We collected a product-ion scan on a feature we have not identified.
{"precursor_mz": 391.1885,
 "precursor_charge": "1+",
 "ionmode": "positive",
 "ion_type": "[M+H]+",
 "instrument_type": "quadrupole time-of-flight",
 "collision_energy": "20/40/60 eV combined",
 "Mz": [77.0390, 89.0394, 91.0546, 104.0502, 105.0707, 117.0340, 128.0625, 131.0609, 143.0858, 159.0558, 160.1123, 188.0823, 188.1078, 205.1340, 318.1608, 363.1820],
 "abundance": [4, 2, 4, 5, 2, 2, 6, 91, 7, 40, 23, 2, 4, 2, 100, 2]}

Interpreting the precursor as [M+H]+ gives M = 391.1885 - 1.0073, i.e. 390.1812 Da.
A 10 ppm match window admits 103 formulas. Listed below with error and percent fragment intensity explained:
C18H23FN6O3 -0.9 ppm, 100%
C21H22N6O2 +2.0 ppm, 100%
C19H27N4O3P -2.2 ppm, 100%
Rather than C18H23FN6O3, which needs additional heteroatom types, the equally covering C21H22N6O2 is selected (+2.0 ppm, RDBE 14).
Top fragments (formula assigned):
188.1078 C12H14NO+, loss of C9H9N5O
160.1123 C11H14N+, loss of C10H9N5O2
143.0858 C11H11+, loss of C10H12N6O2
128.0625 C10H8+, loss of C11H15N6O2
104.0502 C7H6N+, loss of C14H17N5O2
91.0546 C7H7+, loss of C14H16N6O2; benzyl/tropylium
77.0390 C6H5+, loss of C15H18N6O2; phenyl
Matched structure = 4-phenyl-1-{2-[4-(1H-1,2,3,4-tetrazol-1-yl)phenyl]acetyl}piperidine-4-carboxamide, C21H22N6O2, NC(=O)C1(c2ccccc2)CCN(C(=O)Cc2ccc(-n3cnnn3)cc2)CC1
